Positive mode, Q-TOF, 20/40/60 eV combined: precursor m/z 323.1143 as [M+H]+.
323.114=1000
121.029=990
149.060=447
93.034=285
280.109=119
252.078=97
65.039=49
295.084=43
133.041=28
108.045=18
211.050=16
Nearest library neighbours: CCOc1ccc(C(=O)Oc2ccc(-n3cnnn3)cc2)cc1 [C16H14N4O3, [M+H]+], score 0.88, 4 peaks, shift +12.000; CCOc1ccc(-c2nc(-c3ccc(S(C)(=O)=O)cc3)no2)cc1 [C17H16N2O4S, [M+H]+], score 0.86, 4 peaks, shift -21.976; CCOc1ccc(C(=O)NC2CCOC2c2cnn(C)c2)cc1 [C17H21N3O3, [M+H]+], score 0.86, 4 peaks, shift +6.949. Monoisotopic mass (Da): 322.1066. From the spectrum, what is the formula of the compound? C17H14N4O3. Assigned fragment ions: 295.084 C15H11N4O3+; 93.034 C6H5O+; 65.039 C5H5+. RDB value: 13. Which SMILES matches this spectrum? CCOc1ccc(-c2nnc(-c3cnc4onc(C)c4c3)o2)cc1.
